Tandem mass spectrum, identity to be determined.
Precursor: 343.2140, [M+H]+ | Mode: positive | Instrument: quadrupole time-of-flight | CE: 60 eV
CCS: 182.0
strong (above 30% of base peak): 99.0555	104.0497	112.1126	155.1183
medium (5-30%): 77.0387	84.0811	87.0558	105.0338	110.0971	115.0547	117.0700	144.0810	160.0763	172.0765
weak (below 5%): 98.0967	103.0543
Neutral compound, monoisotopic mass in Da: 342.2056
Characteristic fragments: 84.0811 = tetrahydropyridinium (piperidine type), 77.0387 = phenyl
Formula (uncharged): C19H26N4O2
How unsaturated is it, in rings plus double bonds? 9
Known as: 3-[2-(2-phenyl-1,3-oxazol-4-yl)ethyl]-1-[2-(piperidin-1-yl)ethyl]urea
Structure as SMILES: O=C(NCCc1coc(-c2ccccc2)n1)NCCN1CCCCC1
